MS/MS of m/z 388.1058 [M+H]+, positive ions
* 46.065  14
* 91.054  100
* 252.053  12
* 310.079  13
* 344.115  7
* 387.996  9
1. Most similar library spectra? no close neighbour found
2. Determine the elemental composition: C19H18ClN3O4
3. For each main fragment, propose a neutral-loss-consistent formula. 344.115 C18H19ClN3O2+, 252.053 C11H11ClN3O2+, 91.054 C7H7+
4. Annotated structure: O=C1Nc2nc(Cl)ccc2C2(CCN(C(=O)OCc3ccccc3)CC2)O1
5. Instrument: Orbitrap ID-X
6. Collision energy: NCE 15%
